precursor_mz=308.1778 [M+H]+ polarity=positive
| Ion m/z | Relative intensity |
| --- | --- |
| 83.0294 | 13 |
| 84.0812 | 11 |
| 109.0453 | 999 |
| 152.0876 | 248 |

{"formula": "C16H22FN3O2", "fragments": "152.0876 C9H11FN+; 109.0453 C7H6F+", "diagnostic_ions": "109.0453 = fluorobenzyl", "smiles": "C1CCCNC(=O)C1NC(=O)CN(C)Cc1cccc(F)c1", "instrument": "Bruker timsTOF Pro 2", "collision_energy": "40 eV", "ccs": "175.2"}
